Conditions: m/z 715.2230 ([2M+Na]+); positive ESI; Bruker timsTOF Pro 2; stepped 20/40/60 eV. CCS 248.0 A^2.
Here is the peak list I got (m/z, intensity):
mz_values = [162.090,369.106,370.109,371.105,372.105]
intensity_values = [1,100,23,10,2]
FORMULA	C15H20F2N2O3S
NAME	N-cyclopentyl-3-[(2-difluoromethanesulfonylphenyl)amino]propanamide
SMILES	O=C(CCNc1ccccc1S(=O)(=O)C(F)F)NC1CCCC1
